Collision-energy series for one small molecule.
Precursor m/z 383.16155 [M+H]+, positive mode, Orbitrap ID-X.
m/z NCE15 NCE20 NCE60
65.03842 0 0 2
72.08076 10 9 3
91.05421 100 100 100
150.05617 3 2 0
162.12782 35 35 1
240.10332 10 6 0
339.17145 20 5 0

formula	C18H23FN2O6
smiles	CC(C)C(NC(=O)OCc1ccccc1)C(=O)NC(CC(=O)O)C(=O)CF
